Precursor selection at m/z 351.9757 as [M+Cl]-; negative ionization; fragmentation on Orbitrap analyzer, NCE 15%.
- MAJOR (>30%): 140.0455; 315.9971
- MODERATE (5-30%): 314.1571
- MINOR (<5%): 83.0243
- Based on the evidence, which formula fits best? C11H12ClN3O2S2
- Calc. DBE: 7
- Elucidated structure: CC(=O)NC1=NN(C(C)=O)C(C)(c2ccc(Cl)s2)S1
